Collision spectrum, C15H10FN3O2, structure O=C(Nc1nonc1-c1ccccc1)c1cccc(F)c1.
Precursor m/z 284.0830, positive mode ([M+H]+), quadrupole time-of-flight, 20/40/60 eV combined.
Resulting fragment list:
                m/z  Relative intensity          annotation
            74.0159                   5
            75.0236                   8
            77.0393                  16
            95.0298                  65              C6H4F+
           103.0422                   3              C7H5N+
           105.0342                   5
           120.0452                  20
           122.0408                   2             C7H5FN+
           123.0252                 100             C7H4FO+
           133.0531                   3
           165.0469                  11
           254.0857                  17
           284.0837                   9        C15H11FN3O2+
